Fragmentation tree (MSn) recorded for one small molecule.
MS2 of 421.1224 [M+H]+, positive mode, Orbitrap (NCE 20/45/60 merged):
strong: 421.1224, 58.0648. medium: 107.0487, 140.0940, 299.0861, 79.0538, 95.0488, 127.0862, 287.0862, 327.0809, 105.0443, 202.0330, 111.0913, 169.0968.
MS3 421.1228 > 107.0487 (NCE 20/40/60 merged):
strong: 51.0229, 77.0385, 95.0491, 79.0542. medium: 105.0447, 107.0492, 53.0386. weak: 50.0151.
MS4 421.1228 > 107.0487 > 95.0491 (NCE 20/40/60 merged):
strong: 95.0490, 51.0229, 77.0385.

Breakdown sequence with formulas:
C20H22FN2O5S+ -(C13H15FN2O4S)-> C7H7O+ -(C)-> C6H7O+
Predicted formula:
C20H21FN2O5S
Which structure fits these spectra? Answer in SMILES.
c1(S(=O)(=O)N2CC3CN(C(=O)COc4ccccc4)CC(C2)O3)ccc(F)cc1
